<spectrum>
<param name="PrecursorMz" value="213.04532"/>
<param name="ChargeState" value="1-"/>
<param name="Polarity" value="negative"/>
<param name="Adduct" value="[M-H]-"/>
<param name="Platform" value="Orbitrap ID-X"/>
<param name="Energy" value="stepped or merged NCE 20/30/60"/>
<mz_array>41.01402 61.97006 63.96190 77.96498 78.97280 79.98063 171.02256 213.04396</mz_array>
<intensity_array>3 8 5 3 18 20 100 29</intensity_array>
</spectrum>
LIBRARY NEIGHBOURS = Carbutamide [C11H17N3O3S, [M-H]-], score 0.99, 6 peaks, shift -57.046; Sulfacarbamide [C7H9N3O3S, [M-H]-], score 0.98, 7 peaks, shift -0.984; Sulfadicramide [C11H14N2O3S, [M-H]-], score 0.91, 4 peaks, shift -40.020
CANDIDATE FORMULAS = C7H10N4O2S (+0.7 ppm), C15H6N2 (-2.3 ppm), C5H12FN2O4P (+3.4 ppm); 8 CHNOPSFCl formulas within 5 ppm
FORMULA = C7H10N4O2S
RDBE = 5
CLASS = Benzenesulfonamides
NAME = sulfaguanidine
SMILES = NC(N)=NS(=O)(=O)c1ccc(N)cc1
